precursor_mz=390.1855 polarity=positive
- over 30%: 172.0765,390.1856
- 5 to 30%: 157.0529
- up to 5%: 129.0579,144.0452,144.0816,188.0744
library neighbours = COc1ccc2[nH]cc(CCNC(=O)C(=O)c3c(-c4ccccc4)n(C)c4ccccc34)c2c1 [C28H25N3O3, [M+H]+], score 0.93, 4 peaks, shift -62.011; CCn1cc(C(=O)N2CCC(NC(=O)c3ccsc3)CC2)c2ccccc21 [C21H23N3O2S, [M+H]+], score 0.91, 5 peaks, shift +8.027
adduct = [M+H]+
candidate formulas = C15H30F3N3OS2 (0.0 ppm), C20H27N3O3S (+2.3 ppm), C15H28ClN7OS (+4.5 ppm); 88 CHNOPSFCl formulas within 10 ppm
formula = C20H27N3O3S
groups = amide; benzene ring; indole; morpholine
smiles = CCc1cccc2c(C(=O)N3CCOC4(CCS(=O)(=NC)CC4)C3)c[nH]c12
instrument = Bruker timsTOF Pro 2
collision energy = stepped 20/40/60 eV
ccs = 200.0
